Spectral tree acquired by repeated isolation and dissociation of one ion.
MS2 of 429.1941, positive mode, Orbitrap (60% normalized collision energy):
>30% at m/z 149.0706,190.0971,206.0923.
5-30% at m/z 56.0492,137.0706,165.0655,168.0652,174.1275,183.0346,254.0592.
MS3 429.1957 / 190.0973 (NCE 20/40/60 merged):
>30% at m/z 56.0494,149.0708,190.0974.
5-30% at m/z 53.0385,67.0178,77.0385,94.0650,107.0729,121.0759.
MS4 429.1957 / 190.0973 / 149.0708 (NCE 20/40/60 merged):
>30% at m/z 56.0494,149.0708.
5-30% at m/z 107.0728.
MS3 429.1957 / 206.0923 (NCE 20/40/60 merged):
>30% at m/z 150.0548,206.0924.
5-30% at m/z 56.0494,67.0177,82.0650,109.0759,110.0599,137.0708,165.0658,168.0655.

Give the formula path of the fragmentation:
C22H29N4O3S+, minus C12H17NO2S gives C10H12N3O+, minus C2H3N gives C8H9N2O+
Adduct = [M+H]+
Formula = C22H28N4O3S
Smiles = Cc1nnc(-c2c(S(=O)(=O)N3CCC(Cc4ccccc4)CC3)c(C)n(C)c2C)o1
